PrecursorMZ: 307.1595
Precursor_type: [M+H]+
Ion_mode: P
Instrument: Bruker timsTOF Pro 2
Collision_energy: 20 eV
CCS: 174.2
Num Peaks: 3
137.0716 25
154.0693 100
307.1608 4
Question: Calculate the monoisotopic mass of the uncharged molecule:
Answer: 306.1514
Question: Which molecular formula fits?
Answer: C15H22N4OS
Question: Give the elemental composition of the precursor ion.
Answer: C15H23N4OS+
Question: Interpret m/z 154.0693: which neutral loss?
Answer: C7H11N3O
Question: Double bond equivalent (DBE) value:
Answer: 7
Question: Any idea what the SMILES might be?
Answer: Cc1nc(C(C)(C)NC(=O)c2c(C)nn(C)c2C)sc1C
